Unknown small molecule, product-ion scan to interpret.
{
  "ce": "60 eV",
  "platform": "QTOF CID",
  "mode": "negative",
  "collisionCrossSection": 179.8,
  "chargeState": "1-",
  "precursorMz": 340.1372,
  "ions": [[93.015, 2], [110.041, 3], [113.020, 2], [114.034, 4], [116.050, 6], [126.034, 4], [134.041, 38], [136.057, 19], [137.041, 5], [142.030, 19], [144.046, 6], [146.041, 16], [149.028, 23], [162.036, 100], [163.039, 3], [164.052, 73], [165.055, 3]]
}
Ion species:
[M-H]-
Identify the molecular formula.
C17H21F2NO4
Structure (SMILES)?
Fc1ccc(CCC(=O)NCC(C(=O)O)C2CCOCC2)c(F)c1
